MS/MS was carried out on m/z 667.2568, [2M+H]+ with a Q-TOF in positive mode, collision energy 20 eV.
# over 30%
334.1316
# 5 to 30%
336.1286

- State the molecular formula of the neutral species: C17H20ClN3O2
